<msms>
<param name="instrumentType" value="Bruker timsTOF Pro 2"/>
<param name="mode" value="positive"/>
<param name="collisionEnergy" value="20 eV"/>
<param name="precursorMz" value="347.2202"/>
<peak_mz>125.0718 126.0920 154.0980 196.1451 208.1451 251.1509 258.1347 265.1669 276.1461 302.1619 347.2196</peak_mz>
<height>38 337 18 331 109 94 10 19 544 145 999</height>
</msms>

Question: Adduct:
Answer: [M+H]+
Question: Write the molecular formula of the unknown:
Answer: C17H26N6O2
Question: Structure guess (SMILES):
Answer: CCN1CCOC(CNC(=O)Cc2cc(C)[nH]n2)C1c1cncn1C
